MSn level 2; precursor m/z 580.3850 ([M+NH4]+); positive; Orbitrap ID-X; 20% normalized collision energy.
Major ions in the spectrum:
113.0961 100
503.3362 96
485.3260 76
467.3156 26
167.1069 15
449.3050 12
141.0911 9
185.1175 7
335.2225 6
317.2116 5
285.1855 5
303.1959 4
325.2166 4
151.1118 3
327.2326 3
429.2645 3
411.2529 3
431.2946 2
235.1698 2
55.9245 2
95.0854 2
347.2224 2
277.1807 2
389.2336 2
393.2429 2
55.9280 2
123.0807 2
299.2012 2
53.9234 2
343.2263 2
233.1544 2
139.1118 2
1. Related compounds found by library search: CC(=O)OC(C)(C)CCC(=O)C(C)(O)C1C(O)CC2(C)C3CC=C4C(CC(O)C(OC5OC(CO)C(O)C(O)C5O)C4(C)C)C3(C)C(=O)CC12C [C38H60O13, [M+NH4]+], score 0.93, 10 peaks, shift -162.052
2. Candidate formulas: C23H44F2N10O4 (-0.6 ppm), C32H50O8 (+1.1 ppm), C30H55FO4S2 (-2.5 ppm), C22H47F4N8O2P (+2.8 ppm); 92 CHNOPSFCl formulas within 5 ppm
3. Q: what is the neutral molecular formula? C32H50O8
4. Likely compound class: Cucurbitacins
5. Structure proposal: CC(=O)OC(C)(C)CCC(=O)C(C)(O)C1C(O)CC2(C)C3CC=C4C(CC(O)C(O)C4(C)C)C3(C)C(=O)CC12C
6. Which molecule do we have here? Cucurbitacin IIa
7. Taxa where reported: Hemsleya pengxianensis, Hemsleya graciliflora, among others
